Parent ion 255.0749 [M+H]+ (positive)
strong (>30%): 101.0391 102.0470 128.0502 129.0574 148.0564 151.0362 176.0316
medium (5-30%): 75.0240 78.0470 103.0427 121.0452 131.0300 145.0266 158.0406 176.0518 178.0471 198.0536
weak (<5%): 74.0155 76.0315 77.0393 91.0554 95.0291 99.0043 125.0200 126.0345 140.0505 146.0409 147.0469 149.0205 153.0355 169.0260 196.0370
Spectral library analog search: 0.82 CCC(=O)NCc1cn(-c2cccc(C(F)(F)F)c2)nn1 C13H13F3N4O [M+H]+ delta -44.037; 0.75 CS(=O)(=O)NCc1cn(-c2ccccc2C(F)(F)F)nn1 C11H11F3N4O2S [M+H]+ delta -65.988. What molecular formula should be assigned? C12H9F3N2O. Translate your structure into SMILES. CNC(=O)c1cnc2ccccc2c1C(F)(F)F. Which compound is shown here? N-methyl-4-(trifluoromethyl)quinoline-3-carboxamide. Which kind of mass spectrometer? Bruker timsTOF Pro 2. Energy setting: 60 eV.
